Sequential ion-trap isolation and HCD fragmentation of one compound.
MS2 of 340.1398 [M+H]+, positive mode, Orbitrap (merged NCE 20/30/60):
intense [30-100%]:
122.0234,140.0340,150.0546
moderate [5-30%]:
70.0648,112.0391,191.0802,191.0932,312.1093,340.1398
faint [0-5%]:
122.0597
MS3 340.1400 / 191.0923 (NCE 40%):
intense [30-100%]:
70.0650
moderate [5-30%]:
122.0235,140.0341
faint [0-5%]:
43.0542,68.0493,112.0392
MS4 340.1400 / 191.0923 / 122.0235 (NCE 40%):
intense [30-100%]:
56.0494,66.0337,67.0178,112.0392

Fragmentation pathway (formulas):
C17H18N5O3+, minus C8H7NO2 gives C9H11N4O+
formula	C17H17N5O3
smiles	CCOc1ncccc1C(=O)N1CCC(Oc2nccnc2C#N)C1
